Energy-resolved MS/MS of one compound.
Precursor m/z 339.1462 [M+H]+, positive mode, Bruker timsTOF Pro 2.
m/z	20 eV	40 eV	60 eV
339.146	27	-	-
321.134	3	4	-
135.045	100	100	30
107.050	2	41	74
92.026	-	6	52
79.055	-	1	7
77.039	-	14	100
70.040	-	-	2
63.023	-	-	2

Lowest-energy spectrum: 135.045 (C8H7O2+) on top. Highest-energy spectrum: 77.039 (C6H5+) on top.
Q: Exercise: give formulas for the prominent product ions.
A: 135.045 C8H7O2+; 107.050 C7H7O+; 77.039 C6H5+
Q: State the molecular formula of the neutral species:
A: C18H18N4O3
Q: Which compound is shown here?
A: 3-methoxy-N-{3-[2-(1H-1,2,4-triazol-1-yl)ethoxy]phenyl}benzamide
Q: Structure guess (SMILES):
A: COc1cccc(C(=O)Nc2cccc(OCCn3cncn3)c2)c1
